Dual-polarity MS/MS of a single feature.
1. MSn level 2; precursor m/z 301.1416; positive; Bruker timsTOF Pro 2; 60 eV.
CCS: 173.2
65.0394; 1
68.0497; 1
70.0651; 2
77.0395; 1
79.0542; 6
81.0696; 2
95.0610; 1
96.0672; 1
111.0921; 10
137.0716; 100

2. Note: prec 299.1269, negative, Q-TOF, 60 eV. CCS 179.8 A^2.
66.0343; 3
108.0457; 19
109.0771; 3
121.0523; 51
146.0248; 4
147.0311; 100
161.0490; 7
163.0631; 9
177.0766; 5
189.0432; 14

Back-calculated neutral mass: 300.1343 from 301.1416 as [M+H]+; 300.1342 from 299.1269 as [M-H]-.
1. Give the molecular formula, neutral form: C14H16N6O2
2. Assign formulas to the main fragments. from the [M+H]+ precursor, 137.0716 C7H9N2O+, 111.0921 C6H11N2+
3. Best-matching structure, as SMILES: Cc1ccc(-c2nnc(NC(=O)c3c(C)nn(C)c3C)[nH]2)o1
